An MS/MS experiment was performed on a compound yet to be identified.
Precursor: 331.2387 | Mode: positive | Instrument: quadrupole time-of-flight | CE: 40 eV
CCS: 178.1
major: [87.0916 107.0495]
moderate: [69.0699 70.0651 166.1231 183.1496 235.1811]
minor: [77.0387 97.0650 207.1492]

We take [M+H]+, so the intact neutral weighs 331.2387 - 1.0073 = 330.2314 Da.
Formula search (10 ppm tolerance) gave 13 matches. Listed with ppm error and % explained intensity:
C17H31FN2O3 -1.4 ppm, 42%
C20H30N2O2 +2.1 ppm, 100%
C15H31ClN6 +4.7 ppm, 37%
C13H27FN8O +6.8 ppm, 100%
C17H34N2O2S -8.1 ppm, 42%
Equal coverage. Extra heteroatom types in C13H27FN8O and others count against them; C20H30N2O2 stands (+2.1 ppm, RDBE 7).
Can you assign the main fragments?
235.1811 C14H23N2O+, loss of C6H8O
207.1492 C12H19N2O+, loss of C8H12O
183.1496 C10H19N2O+, loss of C10H12O
166.1231 C10H16NO+, loss of C10H15NO
107.0495 C7H7O+, loss of C13H24N2O; hydroxybenzyl
87.0916 C4H11N2+, loss of C16H20O2
77.0387 C6H5+, loss of C14H26N2O2; phenyl
70.0651 C4H8N+, loss of C16H23NO2; pyrrolinium (proline/pyrrolidine immonium)
69.0699 C5H9+, loss of C15H22N2O2
Structural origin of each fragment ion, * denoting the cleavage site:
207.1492 *C(C)NC1CCN(C(=O)C2CCCC2)C1
183.1496 *NC1CCN(C(=O)C2CCCC2)C1
166.1231 *C1CCN(C(=O)C2CCCC2)C1
107.0495 *Cc1ccc(O)cc1
The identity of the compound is CC(CCc1ccc(O)cc1)NC1CCN(C(=O)C2CCCC2)C1, formula C20H30N2O2.
